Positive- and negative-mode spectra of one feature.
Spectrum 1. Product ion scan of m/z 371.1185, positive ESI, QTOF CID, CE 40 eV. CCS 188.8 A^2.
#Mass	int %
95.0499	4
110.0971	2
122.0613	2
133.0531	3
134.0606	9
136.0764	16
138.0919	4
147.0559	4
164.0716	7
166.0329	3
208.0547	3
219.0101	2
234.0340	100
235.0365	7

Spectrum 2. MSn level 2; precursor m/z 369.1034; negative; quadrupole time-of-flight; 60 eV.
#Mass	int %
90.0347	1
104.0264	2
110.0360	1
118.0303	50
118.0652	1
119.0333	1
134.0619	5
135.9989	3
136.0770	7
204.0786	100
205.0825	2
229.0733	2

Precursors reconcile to 370.1112 from 371.1185 as [M+H]+; 370.1107 from 369.1034 as [M-H]-.
- Best-fit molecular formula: C18H18N4O3S
- Which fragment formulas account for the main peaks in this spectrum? from the [M-H]- precursor, 136.0770 C8H10NO-, 134.0619 C8H8NO-, 118.0303 C7H4NO-
- Structure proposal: COc1ccc(-c2nnc(NC(=O)N3CCCc4occc4C3)s2)cc1
